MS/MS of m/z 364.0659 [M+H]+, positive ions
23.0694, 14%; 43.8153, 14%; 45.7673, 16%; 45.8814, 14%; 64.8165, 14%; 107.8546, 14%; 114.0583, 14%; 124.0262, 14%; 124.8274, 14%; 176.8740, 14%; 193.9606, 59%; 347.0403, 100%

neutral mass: 363.0582
formula: C16H18BrN3O2
fragments: 347.0403 C16H16BrN2O2+, 193.9606 C8H5BrN+
neutral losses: H3N (ammonia) to 347.0403
smiles: CC1CC(N)CCN1C(=O)c1cc(O)nc2ccc(Br)cc12
instrument: Bruker timsTOF Pro 2
collision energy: stepped 20/40/60 eV
ccs: 201.5
